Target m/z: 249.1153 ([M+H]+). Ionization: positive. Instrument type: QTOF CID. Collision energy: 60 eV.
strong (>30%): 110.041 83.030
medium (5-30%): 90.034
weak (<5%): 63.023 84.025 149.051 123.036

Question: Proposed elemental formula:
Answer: C12H13FN4O
Question: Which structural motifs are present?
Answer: aniline nitrogen; pyridine; pyrimidine; aryl fluoride
Question: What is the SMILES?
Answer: c1cnc(CNc2cc(OCC)ncn2)c(F)c1
